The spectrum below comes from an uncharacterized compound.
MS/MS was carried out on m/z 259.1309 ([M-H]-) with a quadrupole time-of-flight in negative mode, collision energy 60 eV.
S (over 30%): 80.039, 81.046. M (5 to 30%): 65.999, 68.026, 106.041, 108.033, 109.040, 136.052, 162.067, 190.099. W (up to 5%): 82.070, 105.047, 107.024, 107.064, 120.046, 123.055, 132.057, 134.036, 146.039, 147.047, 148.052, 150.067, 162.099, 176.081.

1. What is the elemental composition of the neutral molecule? C12H16N6O
2. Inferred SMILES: Cc1[nH]ncc1C(=O)N1CCCC(n2ccnn2)C1
